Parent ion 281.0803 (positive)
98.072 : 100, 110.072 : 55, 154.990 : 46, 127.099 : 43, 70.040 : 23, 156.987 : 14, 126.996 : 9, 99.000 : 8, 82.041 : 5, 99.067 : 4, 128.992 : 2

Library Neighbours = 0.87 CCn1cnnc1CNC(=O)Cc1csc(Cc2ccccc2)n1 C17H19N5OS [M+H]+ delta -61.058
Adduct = [M+H]+
Candidate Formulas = C12H13ClN4O2 (+1.1 ppm), C11H21O2PS2 (+3.4 ppm), C15H17FS2 (-9.1 ppm), C13H16N2OS2 (+9.3 ppm); 44 CHNOPSFCl formulas within 10 ppm
Formula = C12H13ClN4O2
Fragments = 154.990 C7H4ClO2+, 127.099 C5H11N4+, 126.996 C6H4ClO+, 110.072 C5H8N3+, 99.000 C5H4Cl+, 98.072 C4H8N3+, 82.041 C3H4N3+, 70.040 C2H4N3+
Smiles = CCn1cnnc1CNC(=O)c1cc(Cl)ccc1O
Instrument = Bruker timsTOF Pro 2
Collision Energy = 40 eV
Ccs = 165.2
